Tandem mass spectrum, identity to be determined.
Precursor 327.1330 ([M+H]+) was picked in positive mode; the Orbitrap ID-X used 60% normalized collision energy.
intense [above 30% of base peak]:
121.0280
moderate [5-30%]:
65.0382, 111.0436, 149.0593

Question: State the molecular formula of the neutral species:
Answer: C18H18N2O4
Question: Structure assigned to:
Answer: N-(3,5-dioxo-4-azatricyclo[5.2.1.0~2,6~]dec-8-en-4-yl)-4-ethoxybenzamide
Question: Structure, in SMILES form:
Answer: CCOc1ccc(C(=O)NN2C(=O)C3C4C=CC(C4)C3C2=O)cc1
